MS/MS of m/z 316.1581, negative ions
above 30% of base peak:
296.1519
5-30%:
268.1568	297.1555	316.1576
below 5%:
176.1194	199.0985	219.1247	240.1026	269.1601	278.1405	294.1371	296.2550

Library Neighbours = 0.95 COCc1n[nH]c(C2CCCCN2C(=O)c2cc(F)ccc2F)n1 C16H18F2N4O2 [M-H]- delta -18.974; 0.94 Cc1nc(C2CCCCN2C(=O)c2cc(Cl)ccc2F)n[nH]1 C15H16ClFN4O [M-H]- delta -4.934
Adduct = [M-H]-
Formula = C16H20FN5O
Neutral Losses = FH (hydrogen fluoride) to 296.1519
Rdbe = 9
Name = 3-fluoro-4-{2-[5-(propan-2-yl)-1H-1,2,4-triazol-3-yl]piperidine-1-carbonyl}pyridine
Smiles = CC(C)c1nc(C2CCCCN2C(=O)c2ccncc2F)n[nH]1
Instrument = Bruker timsTOF Pro 2
Collision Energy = 20 eV
Ccs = 175.2
